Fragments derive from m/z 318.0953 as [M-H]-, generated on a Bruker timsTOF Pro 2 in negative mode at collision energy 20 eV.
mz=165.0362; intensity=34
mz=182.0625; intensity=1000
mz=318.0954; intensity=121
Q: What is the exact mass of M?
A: 319.1020
Q: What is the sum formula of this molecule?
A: C17H15F2NO3
Q: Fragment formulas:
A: 182.0625 C9H9FNO2-, 165.0362 C9H6FO2-
Q: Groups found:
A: carboxylic acid; amide; benzene ring; aryl fluoride
Q: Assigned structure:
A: c1cc(CC(NC(=O)Cc2cccc(F)c2)C(=O)O)ccc1F
